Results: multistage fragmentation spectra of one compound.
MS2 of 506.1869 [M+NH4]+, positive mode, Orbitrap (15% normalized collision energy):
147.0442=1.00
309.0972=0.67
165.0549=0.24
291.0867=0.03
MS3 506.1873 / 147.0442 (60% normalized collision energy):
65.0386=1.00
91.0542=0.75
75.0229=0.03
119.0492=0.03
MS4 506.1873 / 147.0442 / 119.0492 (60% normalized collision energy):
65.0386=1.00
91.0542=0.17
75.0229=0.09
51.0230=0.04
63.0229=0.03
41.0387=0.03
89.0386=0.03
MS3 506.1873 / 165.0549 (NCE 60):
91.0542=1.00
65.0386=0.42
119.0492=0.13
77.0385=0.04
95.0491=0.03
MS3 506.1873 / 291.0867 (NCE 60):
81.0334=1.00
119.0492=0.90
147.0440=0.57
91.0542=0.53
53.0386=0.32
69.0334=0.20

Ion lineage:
C21H32NO13+, minus C12H25NO11 gives C9H7O2+, minus CO gives C8H7O+
C21H32NO13+, minus C12H23NO10 gives C9H9O3+
C21H32NO13+, minus C6H17NO7 gives C15H15O6+
Give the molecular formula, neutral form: C21H28O13. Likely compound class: Cinnamic acids and derivatives / Hydroxycinnamic acids and derivatives. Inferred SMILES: C(OC(=O)C=Cc1ccc(O)cc1)C1OC(O)C(OC2OC(CO)C(O)C(O)C2O)C(O)C1O.
